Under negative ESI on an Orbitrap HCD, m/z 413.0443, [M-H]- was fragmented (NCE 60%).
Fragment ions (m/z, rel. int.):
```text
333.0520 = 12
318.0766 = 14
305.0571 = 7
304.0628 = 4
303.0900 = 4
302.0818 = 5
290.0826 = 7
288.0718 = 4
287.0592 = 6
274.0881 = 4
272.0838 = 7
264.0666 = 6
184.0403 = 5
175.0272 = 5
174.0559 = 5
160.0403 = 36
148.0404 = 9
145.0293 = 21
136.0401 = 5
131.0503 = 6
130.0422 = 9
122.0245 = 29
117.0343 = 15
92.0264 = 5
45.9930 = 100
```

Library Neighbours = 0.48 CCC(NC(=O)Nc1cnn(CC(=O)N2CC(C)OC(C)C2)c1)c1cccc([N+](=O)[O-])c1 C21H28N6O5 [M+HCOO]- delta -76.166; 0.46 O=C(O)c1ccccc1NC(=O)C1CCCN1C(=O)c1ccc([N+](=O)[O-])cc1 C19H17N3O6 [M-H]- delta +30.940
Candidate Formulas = C19H14N2O7S (-1.4 ppm), C20H15O8P (+2.7 ppm), C18H12F2N6S2 (-4.1 ppm); 148 CHNOPSFCl formulas within 5 ppm
Formula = C19H14N2O7S
Fragments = 160.0403 C9H6NO2-; 122.0245 C6H4NO2-; 45.9930 NO2-
Smiles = O=C1C(=Cc2ccc([N+](=O)[O-])cc2)CS(=O)(=O)CC1=Cc1ccc([N+](=O)[O-])cc1
